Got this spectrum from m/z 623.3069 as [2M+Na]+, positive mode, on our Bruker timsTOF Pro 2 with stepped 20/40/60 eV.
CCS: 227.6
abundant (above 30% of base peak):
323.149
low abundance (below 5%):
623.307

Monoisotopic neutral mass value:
300.1586
Empirical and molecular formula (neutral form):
C16H20N4O2
